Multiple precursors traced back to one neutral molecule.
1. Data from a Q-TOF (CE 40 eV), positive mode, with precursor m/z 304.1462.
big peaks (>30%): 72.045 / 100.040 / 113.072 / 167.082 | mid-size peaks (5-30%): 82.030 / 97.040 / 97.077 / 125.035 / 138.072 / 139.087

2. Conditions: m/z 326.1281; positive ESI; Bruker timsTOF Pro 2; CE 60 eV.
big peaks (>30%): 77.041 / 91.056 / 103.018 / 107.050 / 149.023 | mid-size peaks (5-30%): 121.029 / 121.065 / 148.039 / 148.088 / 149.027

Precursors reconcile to 303.1389 from 304.1462 as [M+H]+, 303.1389 from 326.1281 as [M+Na]+.
FORMULA	C16H18FN3O2
FRAGMENTS	from the [M+Na]+ precursor, 149.023 C6H3N3O2+; 148.039 C8H6NO2+
SMILES	c1(CCC(=O)N2CCc3ccc(F)cc32)nnc(C(C)C)o1
